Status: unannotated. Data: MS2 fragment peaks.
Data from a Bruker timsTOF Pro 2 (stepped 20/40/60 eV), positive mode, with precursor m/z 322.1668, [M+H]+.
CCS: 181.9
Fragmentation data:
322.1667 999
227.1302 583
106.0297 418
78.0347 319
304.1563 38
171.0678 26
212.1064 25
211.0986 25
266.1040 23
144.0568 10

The [M+H]+ assignment implies a neutral mass of 322.1668 - 1.0073 = 321.1595 Da.
10 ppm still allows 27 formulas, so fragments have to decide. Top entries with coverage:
C18H19N5O +1.8 ppm, 100%
C14H24FNO6 +2.4 ppm, 98%
C16H24N3O2P -3.4 ppm, 100%
C17H23NO5 +5.9 ppm, 98%
Result: C18H19N5O (+1.8 ppm, RDBE 12). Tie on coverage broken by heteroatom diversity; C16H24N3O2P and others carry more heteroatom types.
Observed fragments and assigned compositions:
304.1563 C18H18N5+, loss of water (H2O)
227.1302 C13H15N4+, loss of C5H5NO
106.0297 C6H4NO+, loss of C12H16N4
78.0347 C5H4N+, loss of C13H16N4O
Structure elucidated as CC(C)(C)c1cc(NC(=O)c2cccnc2)n(-c2ccccn2)n1; its formula is C18H19N5O.
